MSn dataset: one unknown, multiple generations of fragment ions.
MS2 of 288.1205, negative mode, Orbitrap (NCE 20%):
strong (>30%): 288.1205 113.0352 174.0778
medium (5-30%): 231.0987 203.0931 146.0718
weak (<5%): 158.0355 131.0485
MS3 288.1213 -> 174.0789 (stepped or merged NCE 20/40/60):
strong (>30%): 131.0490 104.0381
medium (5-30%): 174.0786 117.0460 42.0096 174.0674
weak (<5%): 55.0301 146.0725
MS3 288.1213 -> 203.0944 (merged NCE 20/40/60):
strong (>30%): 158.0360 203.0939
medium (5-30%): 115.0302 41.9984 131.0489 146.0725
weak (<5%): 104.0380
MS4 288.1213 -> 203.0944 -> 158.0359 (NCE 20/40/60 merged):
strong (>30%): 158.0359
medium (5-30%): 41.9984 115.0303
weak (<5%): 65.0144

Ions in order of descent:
C12H14N7O2- -(C4H6N2O2)-> C8H8N5-
ADDUCT	[M-H]-
FORMULA	C12H15N7O2
NAME	2-amino-N-({[3-(1-methyl-1H-1,2,3,4-tetrazol-5-yl)phenyl]carbamoyl}methyl)acetamide
SMILES	Cn1nnnc1-c1cccc(NC(=O)CNC(=O)CN)c1
